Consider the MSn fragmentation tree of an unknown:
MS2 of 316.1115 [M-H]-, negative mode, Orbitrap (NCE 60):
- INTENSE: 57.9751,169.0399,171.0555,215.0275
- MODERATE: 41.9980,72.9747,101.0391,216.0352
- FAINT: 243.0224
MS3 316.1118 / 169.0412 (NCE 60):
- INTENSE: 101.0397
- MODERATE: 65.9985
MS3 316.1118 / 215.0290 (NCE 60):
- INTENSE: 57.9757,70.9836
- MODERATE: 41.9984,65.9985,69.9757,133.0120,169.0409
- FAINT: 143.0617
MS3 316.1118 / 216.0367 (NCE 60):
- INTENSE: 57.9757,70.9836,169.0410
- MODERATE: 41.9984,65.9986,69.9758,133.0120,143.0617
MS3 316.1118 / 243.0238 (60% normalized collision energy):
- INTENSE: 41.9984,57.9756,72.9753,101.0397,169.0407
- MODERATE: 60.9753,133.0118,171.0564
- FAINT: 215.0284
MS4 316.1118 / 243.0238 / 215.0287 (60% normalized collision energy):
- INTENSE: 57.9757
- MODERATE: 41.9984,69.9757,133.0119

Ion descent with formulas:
C16H18N3O2S-, minus C6H13NOS gives C10H5N2O-
C16H18N3O2S-, minus C5H11NO gives C11H7N2OS-
C16H18N3O2S-, minus C5H10NO gives C11H8N2OS-
C16H18N3O2S-, minus C4H11N gives C12H7N2O2S-, minus CO gives C11H7N2OS-
{"formula": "C16H19N3O2S", "smiles": "CCN(CC)C(=O)CSc1nc(=O)cc(-c2ccccc2)[nH]1"}
